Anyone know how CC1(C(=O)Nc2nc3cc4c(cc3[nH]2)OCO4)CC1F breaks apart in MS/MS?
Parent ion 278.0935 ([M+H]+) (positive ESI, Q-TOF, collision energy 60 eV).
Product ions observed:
146.0351 ... 999 "C7H4N3O+";
148.0513 ... 947;
120.0562 ... 913;
73.0457 ... 740 "C4H6F+";
161.0349 ... 621 "C8H5N2O2+";
174.0300 ... 588 "C8H4N3O2+";
176.0459 ... 558 "C8H6N3O2+";
93.0452 ... 502;
155.0612 ... 390;
91.0301 ... 383;
177.0529 ... 363;
103.0297 ... 347;
119.0246 ... 326;
119.0479 ... 323;
214.0612 ... 280 "C11H8N3O2+";
162.0424 ... 280 "C8H6N2O2+"
